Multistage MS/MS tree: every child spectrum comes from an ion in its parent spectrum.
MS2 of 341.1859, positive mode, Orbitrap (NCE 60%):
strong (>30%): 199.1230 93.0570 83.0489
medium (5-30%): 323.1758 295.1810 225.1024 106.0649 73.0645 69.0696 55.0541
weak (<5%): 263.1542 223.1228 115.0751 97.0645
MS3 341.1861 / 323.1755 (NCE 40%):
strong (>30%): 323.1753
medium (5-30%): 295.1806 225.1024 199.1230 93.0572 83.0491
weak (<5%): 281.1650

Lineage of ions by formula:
C20H25N2O3+, minus H2O gives C20H23N2O2+
Give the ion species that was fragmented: [M+H]+. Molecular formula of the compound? C20H24N2O3. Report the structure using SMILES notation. CC(C)(CC(=O)O)CC(=O)Nc1cccc(CCc2ccncc2)c1.
